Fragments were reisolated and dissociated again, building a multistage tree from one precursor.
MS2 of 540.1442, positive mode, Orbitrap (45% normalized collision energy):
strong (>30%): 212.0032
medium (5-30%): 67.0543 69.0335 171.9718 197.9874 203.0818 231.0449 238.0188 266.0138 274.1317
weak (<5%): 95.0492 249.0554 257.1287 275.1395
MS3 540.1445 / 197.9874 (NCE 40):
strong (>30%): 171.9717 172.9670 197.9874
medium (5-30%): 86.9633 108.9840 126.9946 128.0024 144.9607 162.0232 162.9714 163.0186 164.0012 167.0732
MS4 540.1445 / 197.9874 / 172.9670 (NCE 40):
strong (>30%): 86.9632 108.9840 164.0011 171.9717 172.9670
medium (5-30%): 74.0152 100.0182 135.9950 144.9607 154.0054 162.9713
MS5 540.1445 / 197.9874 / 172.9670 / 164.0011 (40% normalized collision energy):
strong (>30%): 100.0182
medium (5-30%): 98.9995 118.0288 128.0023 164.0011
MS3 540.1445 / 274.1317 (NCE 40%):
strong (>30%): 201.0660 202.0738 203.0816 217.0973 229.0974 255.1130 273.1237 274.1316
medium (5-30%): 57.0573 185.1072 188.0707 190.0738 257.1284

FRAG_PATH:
C28H28Cl2N3O4+, minus C19H22N2O4 gives C9H6Cl2N+
1. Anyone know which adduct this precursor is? [M+H]+
2. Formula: C28H27Cl2N3O4
3. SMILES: OC(=O)c1cn(C)c2cc(N3CCC(OCc4c(-c5c(Cl)cccc5Cl)noc4C4CC4)CC3)ccc12
